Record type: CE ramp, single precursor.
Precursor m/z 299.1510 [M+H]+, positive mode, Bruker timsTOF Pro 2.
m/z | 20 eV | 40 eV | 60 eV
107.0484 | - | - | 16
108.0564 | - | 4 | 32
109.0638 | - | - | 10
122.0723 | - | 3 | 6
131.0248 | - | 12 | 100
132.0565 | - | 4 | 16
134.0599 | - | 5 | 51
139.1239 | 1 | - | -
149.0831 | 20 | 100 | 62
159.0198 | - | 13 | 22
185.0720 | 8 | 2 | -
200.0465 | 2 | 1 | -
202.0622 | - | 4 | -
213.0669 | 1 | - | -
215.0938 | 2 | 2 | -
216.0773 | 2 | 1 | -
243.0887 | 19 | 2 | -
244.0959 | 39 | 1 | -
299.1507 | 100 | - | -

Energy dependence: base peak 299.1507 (C16H19N4O2+) at low CE -> 131.0248 (C7H3N2O+) at high CE.
Question: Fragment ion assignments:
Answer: 244.0959 C12H12N4O2+, 243.0887 C12H11N4O2+, 159.0198 C8H3N2O2+, 149.0831 C7H9N4+, 132.0565 C7H6N3+, 131.0248 C7H3N2O+, 108.0564 C5H6N3+
Question: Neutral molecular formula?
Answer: C16H18N4O2
Question: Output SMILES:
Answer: C=C(C)CN1CCN(c2oc(-c3ccco3)nc2C#N)CC1
